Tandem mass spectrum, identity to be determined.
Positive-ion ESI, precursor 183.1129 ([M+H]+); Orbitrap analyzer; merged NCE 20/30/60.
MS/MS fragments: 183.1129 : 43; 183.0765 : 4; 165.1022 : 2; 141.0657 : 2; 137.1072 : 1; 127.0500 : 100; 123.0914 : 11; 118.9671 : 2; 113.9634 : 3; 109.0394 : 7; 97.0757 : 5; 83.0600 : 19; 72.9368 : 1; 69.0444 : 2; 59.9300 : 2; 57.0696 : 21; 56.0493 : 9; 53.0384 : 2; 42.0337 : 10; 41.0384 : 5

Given [M+H]+, one obtains M = 183.1129 - 1.0073 = 182.1056 Da.
Note: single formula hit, C9H14N2O2, err +0.5 ppm, RDBE 4 (window 5 ppm).
With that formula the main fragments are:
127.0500 C5H7N2O2+, loss of C4H8
123.0914 C7H11N2+, loss of C2H4O2
109.0394 C5H5N2O+, loss of C4H10O
97.0757 C5H9N2+, loss of C4H6O2
83.0600 C4H7N2+, loss of C5H8O2
57.0696 C4H9+, loss of C5H6N2O2; butyl cation
41.0384 C3H5+, loss of C6H10N2O2
Output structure CCC(C)n1ncc(C(=O)O)c1C, formula C9H14N2O2.
